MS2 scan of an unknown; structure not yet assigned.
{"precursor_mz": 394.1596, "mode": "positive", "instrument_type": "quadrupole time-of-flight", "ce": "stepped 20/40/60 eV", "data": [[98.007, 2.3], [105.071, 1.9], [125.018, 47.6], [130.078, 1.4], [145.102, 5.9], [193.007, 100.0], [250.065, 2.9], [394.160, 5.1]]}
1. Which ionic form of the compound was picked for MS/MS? [M+H]+
2. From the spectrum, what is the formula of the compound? C22H23N3O2S
3. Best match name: N-cyclopropyl-3-methyl-N-[3-(2-methylphenyl)cyclobutyl]-5-oxo-5H-[1,3]thiazolo[3,2-a]pyrimidine-6-carboxamide
4. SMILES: Cc1ccccc1C1CC(N(C(=O)c2cnc3scc(C)n3c2=O)C2CC2)C1
